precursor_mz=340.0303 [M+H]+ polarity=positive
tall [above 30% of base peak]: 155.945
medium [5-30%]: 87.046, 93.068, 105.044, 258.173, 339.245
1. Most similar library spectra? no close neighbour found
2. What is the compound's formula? C13H14BrN3O3
3. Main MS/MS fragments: 155.945 C5H3BrN+, 105.044 C6H5N2+, 87.046 C4H7O2+
4. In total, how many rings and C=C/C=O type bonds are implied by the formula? 8
5. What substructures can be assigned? pyridine, aryl bromide
6. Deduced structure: CCOC1(c2nnc(-c3ccncc3Br)o2)CCOC1
7. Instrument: Bruker timsTOF Pro 2
8. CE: 40 eV
9. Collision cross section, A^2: 198.1
